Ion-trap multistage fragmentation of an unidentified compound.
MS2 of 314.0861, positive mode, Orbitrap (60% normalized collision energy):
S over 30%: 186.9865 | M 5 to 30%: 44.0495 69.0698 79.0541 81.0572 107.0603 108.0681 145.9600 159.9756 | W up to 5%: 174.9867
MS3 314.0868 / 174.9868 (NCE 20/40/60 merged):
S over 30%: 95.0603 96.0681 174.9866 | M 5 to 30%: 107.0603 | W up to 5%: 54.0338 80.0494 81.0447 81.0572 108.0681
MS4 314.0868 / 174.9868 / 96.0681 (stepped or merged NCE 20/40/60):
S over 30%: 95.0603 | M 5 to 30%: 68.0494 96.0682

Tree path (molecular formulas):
C13H21BrN3O+, minus C8H13NO gives C5H8BrN2+, minus Br gives C5H8N2+
Question: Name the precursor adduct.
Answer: [M+H]+
Question: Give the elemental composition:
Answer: C13H20BrN3O
Question: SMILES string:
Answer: c1(Br)c(C)nn(CC(=O)N(C)C2CCCC2)c1C
